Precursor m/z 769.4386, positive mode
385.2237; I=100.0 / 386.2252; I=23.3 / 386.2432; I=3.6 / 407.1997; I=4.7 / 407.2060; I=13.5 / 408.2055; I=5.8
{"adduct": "[2M+H]+", "formula": "C21H28N4O3", "precursor_ion": "C42H57N8O6+", "fragments": "385.2237 C21H29N4O3+", "instrument": "Bruker timsTOF Pro 2", "collision_energy": "20 eV", "ccs": "289.4"}
